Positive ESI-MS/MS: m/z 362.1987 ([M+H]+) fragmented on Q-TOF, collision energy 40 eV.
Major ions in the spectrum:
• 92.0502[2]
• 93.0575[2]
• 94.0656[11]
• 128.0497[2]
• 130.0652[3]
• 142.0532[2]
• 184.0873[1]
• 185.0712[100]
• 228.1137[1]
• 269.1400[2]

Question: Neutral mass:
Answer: 361.1903
Question: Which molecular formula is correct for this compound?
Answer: C21H23N5O
Question: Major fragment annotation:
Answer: 185.0712 C11H9N2O+; 94.0656 C6H8N+
Question: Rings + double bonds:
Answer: 13
Question: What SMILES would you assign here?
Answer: Cc1cn(-c2ccccc2)nc1C(=O)N1CCN(Cc2cccnc2)CC1
Question: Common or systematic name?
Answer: 1-(4-methyl-1-phenyl-1H-pyrazole-3-carbonyl)-4-[(pyridin-3-yl)methyl]piperazine
